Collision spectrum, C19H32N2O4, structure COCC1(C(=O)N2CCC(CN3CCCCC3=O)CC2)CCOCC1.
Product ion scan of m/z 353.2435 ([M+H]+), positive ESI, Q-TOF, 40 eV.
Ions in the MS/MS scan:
67.054, 11 C5H7+
69.070, 4 C5H9+
79.054, 7 C6H7+
97.065, 100 C6H9O+
98.097, 6 C6H12N+
112.076, 3 C6H10NO+
179.155, 6 C11H19N2+
180.138, 2 C11H18NO+
195.150, 3 C11H19N2O+
197.165, 6 C11H21N2O+
209.165, 6 C12H21N2O+
CCS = 183.4
